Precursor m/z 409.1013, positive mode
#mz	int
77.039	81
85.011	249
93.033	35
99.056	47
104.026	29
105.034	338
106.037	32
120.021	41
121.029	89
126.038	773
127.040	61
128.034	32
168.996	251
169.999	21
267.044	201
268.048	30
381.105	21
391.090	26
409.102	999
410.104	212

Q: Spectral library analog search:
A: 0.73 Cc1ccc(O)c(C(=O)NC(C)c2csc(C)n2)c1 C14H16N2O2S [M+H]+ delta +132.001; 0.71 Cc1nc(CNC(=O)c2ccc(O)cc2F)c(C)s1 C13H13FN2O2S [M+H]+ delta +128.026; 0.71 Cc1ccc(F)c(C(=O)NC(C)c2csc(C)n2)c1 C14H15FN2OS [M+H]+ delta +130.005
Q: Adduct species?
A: [M+H]+
Q: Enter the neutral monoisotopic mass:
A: 408.0926
Q: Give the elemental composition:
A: C17H20N4O4S2
Q: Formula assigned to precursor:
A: C17H21N4O4S2+
Q: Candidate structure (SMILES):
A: Cc1nc(CCNC(=O)c2cccc(S(=O)(=O)N3CCNC(=O)C3)c2)cs1
Q: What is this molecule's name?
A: N-[2-(2-methyl-1,3-thiazol-4-yl)ethyl]-3-[(3-oxopiperazin-1-yl)sulfonyl]benzamide
Q: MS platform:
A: Bruker timsTOF Pro 2
Q: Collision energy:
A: stepped 20/40/60 eV
Q: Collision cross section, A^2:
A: 192.6
